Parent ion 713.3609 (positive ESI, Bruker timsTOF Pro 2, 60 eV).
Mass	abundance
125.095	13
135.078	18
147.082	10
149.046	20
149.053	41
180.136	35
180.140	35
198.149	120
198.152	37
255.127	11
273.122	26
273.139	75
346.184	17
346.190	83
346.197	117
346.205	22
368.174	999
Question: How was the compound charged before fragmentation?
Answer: [2M+Na]+
Question: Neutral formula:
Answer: C19H24FN3O2
Question: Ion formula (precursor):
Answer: C38H48F2N6NaO4+
Question: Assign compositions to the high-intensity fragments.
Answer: 273.139 C16H18FN2O+; 198.149 C11H20NO2+; 180.136 C9H19NNaO+
Question: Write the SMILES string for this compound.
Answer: C1(C2CCC(C(=O)N(C)C)O2)CCN(c2cccc(F)c2C#N)CC1
